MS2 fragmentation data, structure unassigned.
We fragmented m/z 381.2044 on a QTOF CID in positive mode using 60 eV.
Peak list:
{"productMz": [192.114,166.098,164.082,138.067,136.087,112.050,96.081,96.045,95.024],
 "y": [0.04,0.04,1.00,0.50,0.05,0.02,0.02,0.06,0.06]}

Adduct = [M+H]+
Neutral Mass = 380.1961
Formula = C20H24N6O2
Name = 2-{1-[4-(4-ethoxypyrimidin-2-yl)piperazin-1-yl]ethyl}-3,4-dihydroquinazolin-4-one
Smiles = C1CN(C(C)c2nc3ccccc3c(=O)[nH]2)CCN1c1nccc(OCC)n1
